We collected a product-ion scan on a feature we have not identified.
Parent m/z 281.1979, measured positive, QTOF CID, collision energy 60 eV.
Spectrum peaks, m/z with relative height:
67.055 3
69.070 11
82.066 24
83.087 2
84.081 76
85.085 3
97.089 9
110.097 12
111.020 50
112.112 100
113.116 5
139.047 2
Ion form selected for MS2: [M+H]+. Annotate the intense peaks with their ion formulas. 112.112 C7H14N+; 111.020 C4H3N2O2+; 84.081 C5H10N+. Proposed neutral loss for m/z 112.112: C7H11N3O2. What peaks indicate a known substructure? 84.081 = tetrahydropyridinium (piperidine type). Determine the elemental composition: C14H24N4O2. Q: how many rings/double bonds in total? 5. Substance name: 5-ethoxy-N-(1-ethylpiperidin-4-yl)-N-methyl-1H-pyrazole-3-carboxamide. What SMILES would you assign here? CCOc1cc(C(=O)N(C)C2CCN(CC)CC2)n[nH]1.
